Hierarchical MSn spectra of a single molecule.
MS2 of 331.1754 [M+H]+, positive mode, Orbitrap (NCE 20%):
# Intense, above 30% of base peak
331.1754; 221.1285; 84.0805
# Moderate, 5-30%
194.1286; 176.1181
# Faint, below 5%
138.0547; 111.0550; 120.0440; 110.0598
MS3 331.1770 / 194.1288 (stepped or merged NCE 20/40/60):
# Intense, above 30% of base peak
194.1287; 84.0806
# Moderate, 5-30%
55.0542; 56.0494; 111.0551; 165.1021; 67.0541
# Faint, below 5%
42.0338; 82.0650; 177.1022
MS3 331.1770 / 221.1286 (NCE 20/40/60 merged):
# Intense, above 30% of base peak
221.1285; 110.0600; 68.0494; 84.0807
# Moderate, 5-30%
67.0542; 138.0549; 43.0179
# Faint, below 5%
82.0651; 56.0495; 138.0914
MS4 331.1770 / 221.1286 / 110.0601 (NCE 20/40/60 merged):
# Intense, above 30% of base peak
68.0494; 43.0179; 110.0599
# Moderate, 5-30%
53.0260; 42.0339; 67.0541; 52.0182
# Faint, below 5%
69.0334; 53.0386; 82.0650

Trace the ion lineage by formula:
C17H23N4O3+, minus C7H7NO2 gives C10H16N3O+
C17H23N4O3+, minus C5H6N2O gives C12H17N2O2+, minus C6H9NO gives C6H8NO+
FORMULA	C17H22N4O3
SMILES	Cc1ccc(OCC2CCN(C(=O)Cc3c(C)noc3C)C2)nn1
NAME	2-(3,5-dimethyl-1,2-oxazol-4-yl)-1-(3-{[(6-methylpyridazin-3-yl)oxy]methyl}pyrrolidin-1-yl)ethan-1-one
